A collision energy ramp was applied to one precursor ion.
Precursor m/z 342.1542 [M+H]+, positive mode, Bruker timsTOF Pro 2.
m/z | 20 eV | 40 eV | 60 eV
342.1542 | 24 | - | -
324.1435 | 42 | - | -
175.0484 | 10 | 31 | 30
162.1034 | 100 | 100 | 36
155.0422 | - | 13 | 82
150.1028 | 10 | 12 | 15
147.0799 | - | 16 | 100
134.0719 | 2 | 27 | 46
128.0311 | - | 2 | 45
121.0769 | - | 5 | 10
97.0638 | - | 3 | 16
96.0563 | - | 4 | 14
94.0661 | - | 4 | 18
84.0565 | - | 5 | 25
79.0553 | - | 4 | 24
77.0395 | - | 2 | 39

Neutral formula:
C15H18F3N5O
Putative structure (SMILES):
Cc1nnc(C2CC(O)C(CNc3cccc(C(F)(F)F)n3)C2)[nH]1
